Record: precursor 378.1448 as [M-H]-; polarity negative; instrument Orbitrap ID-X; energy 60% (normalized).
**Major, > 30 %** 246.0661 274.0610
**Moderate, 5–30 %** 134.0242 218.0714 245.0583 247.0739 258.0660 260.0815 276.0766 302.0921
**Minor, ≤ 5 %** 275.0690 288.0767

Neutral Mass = 379.1532
Precursor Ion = C21H20N3O4-
Fragments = 276.0766 C16H10N3O2-, 274.0610 C16H8N3O2-, 246.0661 C15H8N3O-
Formula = C21H21N3O4
Rdbe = 13
Class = Organoheterocyclic compounds > Diazanaphthalenes > Benzodiazines
Groups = alcohol; methoxy; aniline nitrogen; benzene ring; pyrimidine; alkyne
Smiles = C#Cc1cccc(Nc2ncnc3cc(OCCOC)c(OCCO)cc23)c1
